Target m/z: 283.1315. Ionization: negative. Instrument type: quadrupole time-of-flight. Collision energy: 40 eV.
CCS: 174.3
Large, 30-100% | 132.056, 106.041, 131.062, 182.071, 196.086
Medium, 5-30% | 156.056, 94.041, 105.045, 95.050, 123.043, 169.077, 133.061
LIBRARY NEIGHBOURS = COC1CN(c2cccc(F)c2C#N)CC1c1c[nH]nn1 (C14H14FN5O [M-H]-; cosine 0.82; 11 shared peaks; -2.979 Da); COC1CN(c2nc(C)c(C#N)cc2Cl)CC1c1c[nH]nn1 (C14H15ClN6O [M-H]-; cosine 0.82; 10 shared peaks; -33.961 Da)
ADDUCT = [M-H]-
CANDIDATE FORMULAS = C14H16N6O (+0.8 ppm), C14H24N2S2 (+2.4 ppm), C11H17FN6O2 (-3.3 ppm), C12H26FO2PS (+4.4 ppm); 25 CHNOPSFCl formulas within 10 ppm
FORMULA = C14H16N6O
PRECURSOR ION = C14H15N6O-
FRAGMENTS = 132.056 C7H6N3-; 131.062 C8H7N2-; 106.041 C5H4N3-
SMILES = COC1CN(c2nccc(C)c2C#N)CC1c1c[nH]nn1
